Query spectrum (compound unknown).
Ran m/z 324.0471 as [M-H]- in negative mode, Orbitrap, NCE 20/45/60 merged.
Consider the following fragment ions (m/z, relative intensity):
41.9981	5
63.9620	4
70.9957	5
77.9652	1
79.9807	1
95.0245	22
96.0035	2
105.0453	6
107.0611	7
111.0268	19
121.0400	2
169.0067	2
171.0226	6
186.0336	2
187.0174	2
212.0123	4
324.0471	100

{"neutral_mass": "325.0555", "fragments": "212.0123 C7H6N3O3S-; 171.0226 C6H7N2O2S-; 111.0268 C6H7S-; 107.0611 C6H7N2-; 105.0453 C6H5N2-; 63.9620 O2S-; 41.9981 CNO-", "formula": "C13H15N3O3S2", "rdbe": "8", "smiles": "Cc1scc(C(=O)NS(=O)(=O)c2cnc3n2CCC3)c1C"}
